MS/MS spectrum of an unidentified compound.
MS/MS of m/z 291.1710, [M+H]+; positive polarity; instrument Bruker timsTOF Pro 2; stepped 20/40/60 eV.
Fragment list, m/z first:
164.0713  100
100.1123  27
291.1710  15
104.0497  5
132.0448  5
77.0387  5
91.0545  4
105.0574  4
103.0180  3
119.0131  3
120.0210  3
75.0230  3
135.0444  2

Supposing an [M+H]+ ion, M works out to 291.1710 - 1.0073 = 290.1637 Da.
Within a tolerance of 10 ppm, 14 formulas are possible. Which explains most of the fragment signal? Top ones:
C9H22N8OS 0.0 ppm, 86%
C16H22N2O3 +2.3 ppm, 100%
C11H23ClN6O +5.3 ppm, 78%
C10H23N6O2P +5.9 ppm, 87%
C14H19FN6 -6.2 ppm, 29%
Note: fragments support C16H22N2O3 best. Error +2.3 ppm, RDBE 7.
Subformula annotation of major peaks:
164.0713 C9H10NO2+, loss of C7H13NO
132.0448 C8H6NO+, loss of C8H17NO2
105.0574 C7H7N+, loss of C9H16NO3
104.0497 C7H6N+, loss of C9H17NO3
100.1123 C6H14N+, loss of C10H9NO3
91.0545 C7H7+, loss of C9H16N2O3
77.0387 C6H5+, loss of C10H18N2O3; phenyl
Substructures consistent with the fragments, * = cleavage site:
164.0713 *CNc1ccc(C(=O)OC)cc1
105.0574 *CNc1ccc(*)cc1
104.0497 *CNc1ccc(*)cc1
100.1123 *N1CCCCCC1
Compound: COC(=O)c1ccc(NCC(=O)N2CCCCCC2)cc1; Formula: C16H22N2O3
